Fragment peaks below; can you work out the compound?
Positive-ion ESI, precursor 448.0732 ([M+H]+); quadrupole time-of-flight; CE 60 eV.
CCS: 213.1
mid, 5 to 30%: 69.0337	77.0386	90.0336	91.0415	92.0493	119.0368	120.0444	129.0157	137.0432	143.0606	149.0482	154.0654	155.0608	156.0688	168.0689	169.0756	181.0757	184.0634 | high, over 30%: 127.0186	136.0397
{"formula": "C20H18ClN3O5S", "smiles": "COc1ccc(NC(=O)c2cc(C3CC3)on2)cc1S(=O)(=O)Nc1ccccc1Cl", "name": "N-{3-[(2-chlorophenyl)sulfamoyl]-4-methoxyphenyl}-5-cyclopropyl-1,2-oxazole-3-carboxamide"}
